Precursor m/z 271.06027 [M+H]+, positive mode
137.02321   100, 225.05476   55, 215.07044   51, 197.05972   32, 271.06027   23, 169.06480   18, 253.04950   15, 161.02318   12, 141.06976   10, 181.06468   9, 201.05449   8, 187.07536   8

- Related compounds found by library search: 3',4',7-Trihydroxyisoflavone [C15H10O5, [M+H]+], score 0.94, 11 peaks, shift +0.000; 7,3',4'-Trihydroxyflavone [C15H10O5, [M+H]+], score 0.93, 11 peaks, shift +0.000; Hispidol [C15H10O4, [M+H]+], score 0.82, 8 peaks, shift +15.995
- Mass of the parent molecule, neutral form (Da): 270.0528
- Candidate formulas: C11H6F4N4 (+0.5 ppm), C15H10O5 (+0.6 ppm), C13H12F2O2S (+1.4 ppm), C8H16ClN2O4P (-2.3 ppm); 19 CHNOPSFCl formulas within 5 ppm
- What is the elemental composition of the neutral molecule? C15H10O5
- Fragment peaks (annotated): 253.04950 C15H9O4+, 225.05476 C14H9O3+, 215.07044 C13H11O3+, 197.05972 C13H9O2+, 137.02321 C7H5O3+
- What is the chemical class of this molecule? Phenylpropanoids and polyketides / Aurone flavonoids
- Origin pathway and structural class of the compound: Shikimates and Phenylpropanoids / Flavonoids
- Top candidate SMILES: O=C1C(=Cc2ccc(O)c(O)c2)Oc2cc(O)ccc21
- Best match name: Sulfuretin
- Organisms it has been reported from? Toxicodendron vernicifluum, Dalbergia odorifera and 8 more
- MS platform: Orbitrap ID-X
- Which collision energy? NCE 45%
